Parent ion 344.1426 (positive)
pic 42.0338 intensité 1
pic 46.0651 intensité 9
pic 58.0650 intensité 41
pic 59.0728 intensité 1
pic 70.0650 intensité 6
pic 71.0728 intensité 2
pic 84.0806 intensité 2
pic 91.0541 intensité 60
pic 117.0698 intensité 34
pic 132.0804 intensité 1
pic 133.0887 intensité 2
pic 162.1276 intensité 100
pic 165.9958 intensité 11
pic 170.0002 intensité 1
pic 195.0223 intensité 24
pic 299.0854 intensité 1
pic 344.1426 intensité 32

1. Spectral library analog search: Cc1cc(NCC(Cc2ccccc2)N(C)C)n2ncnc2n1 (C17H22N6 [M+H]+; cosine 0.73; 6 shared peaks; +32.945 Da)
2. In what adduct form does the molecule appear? [M+H]+
3. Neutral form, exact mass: 343.1354
4. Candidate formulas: C18H21N3O2S (-0.4 ppm), C13H22ClN7S (+2.1 ppm), C13H24F3N3S2 (-3.1 ppm); 27 CHNOPSFCl formulas within 5 ppm
5. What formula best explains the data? C18H21N3O2S
6. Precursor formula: C18H22N3O2S+
7. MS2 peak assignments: 195.0223 C8H7N2O2S+; 165.9958 C7H4NO2S+; 162.1276 C11H16N+; 117.0698 C9H9+; 91.0541 C7H7+; 70.0650 C4H8N+; 58.0650 C3H8N+; 46.0651 C2H8N+
8. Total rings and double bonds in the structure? 10
9. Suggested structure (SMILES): CN(C)CC(Cc1ccccc1)NS(=O)(=O)c1ccc(C#N)cc1
10. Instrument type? Orbitrap ID-X
11. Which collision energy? NCE 30%
